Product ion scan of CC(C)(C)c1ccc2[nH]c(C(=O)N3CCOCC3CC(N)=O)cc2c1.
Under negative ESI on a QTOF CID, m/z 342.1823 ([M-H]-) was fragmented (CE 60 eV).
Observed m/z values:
m/z;INTENSITY
72.0462;3
82.0311;21
156.0818;100
157.0892;42
171.1047;4
172.1133;45
181.0761;3
182.0840;3
195.0932;2
197.1090;18
211.1242;4
225.1032;5
Ion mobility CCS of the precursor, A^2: 189.9
